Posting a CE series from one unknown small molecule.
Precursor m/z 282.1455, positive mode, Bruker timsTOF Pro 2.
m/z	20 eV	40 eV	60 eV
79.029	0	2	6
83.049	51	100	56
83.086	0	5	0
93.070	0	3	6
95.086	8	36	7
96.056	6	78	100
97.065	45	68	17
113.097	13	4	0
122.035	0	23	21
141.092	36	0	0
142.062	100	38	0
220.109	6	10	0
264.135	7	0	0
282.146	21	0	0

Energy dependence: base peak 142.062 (C5H8N3O2+) at low CE -> 96.056 (C4H6N3+) at high CE.
1. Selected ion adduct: [M+H]+
2. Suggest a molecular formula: C13H19N3O4
3. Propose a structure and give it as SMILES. CC(C(=O)Nc1ccn(CC(=O)O)n1)C1CCOCC1
